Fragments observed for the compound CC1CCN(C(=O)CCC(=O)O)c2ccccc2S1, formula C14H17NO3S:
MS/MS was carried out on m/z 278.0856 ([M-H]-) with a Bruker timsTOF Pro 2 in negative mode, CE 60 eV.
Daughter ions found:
-----
92.0505=8 "C6H6N-"
123.0153=6 "C6H5NS-"
134.0070=100 "C7H4NS-"
136.0229=46 "C7H6NS-"
-----
CCS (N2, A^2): 167.2
